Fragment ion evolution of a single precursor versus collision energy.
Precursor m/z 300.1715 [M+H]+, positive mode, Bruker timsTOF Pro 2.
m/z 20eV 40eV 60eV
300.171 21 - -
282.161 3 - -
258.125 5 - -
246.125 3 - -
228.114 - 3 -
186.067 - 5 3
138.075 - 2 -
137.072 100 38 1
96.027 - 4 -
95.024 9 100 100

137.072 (C7H9N2O+) rules the low-energy spectrum, and 95.024 (C4H3N2O+) rules the high-energy one.
Formula	C17H21N3O2
Smiles	CC(C)n1ccc(C(=O)Nc2ccc(OCC3CC3)cc2)n1
